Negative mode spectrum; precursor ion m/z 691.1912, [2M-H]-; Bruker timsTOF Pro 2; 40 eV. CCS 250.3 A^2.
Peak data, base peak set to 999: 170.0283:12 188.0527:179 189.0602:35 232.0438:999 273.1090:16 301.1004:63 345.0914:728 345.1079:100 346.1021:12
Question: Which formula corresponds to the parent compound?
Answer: C17H18N2O4S
Question: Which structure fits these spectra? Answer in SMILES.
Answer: O=C(O)C1COCCN1C(=O)c1csc(CCc2ccccc2)n1
